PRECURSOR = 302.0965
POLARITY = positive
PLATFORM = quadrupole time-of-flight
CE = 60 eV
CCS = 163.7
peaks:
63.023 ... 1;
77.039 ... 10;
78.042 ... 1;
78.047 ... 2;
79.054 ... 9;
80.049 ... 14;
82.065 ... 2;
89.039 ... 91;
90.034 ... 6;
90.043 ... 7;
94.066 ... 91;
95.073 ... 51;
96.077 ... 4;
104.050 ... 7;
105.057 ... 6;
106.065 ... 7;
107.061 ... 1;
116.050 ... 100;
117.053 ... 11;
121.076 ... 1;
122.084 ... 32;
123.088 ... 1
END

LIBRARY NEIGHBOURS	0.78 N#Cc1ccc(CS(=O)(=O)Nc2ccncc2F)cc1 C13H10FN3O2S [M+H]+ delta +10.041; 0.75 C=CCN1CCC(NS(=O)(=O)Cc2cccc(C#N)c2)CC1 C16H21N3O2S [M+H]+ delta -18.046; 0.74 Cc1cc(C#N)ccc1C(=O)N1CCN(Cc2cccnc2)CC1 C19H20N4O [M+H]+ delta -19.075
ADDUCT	[M+H]+
NEUTRAL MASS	301.0885
CANDIDATE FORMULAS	C7H17ClFN7OS (+1.5 ppm), C15H15N3O2S (+2.4 ppm), C13H20NO3PS (-3.1 ppm), C15H12FN3O3 (+9.8 ppm); 44 CHNOPSFCl formulas within 10 ppm
FORMULA	C15H15N3O2S
DIAGNOSTIC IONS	77.039 = phenyl
GROUPS	nitrile, sulfonamide, benzene ring, pyridine
NAME	1-(4-cyanophenyl)-N-(4,6-dimethylpyridin-2-yl)methanesulfonamide
SMILES	Cc1cc(C)nc(NS(=O)(=O)Cc2ccc(C#N)cc2)c1
